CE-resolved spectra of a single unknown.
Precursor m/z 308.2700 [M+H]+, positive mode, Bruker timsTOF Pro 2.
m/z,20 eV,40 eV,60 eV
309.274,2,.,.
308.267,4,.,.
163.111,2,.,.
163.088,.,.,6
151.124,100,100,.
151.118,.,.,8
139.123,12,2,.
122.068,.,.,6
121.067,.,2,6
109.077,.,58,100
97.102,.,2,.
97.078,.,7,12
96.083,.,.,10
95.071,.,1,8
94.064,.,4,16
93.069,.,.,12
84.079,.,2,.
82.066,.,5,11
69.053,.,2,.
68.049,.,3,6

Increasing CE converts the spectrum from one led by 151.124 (C9H15N2+) to one led by 109.077 (C6H9N2+).
fragments	151.124 C9H15N2+; 139.123 C8H15N2+; 109.077 C6H9N2+; 97.078 C5H9N2+; 94.064 C6H8N+; 93.069 C7H9+; 82.066 C5H8N+
formula	C18H33N3O
smiles	CCCn1nc(C)c(CNCC2CCOC2C(C)(C)C)c1C
